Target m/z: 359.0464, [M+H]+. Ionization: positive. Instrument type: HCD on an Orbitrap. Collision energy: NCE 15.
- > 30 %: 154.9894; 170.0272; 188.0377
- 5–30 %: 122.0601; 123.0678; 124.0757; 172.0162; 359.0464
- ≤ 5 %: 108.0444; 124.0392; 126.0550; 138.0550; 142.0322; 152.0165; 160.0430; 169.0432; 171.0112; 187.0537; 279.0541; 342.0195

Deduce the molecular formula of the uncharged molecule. C14H15ClN2O5S
Compound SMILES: NC(=O)C1CCS(=O)(=O)C12CN(C(=O)c1ccc(Cl)c(O)c1)C2
Name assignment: 2-(4-chloro-3-hydroxybenzoyl)-5,5-dioxo-5lambda6-thia-2-azaspiro[3.4]octane-8-carboxamide
